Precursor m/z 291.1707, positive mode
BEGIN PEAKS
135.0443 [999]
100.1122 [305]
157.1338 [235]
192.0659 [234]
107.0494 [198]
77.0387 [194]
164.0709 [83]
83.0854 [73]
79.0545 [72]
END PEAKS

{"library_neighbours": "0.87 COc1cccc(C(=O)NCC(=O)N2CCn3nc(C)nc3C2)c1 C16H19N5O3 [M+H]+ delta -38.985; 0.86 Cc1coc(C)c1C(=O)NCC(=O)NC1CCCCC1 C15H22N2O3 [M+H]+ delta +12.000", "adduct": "[M+H]+", "neutral_mass": "290.1630", "candidate_formulas": "C16H22N2O3 (+1.3 ppm), C13H23FN2O4 (-2.6 ppm), C14H27O4P (-4.4 ppm), C14H19FN6 (-7.2 ppm), C16H25ClF2 (+7.4 ppm); 14 CHNOPSFCl formulas within 10 ppm", "formula": "C16H22N2O3", "smiles": "Cc1ccc(O)c(C(=O)NCC(=O)NC2CCCCC2)c1", "instrument": "Bruker timsTOF Pro 2", "collision_energy": "20/40/60 eV combined", "ccs": "176.0"}
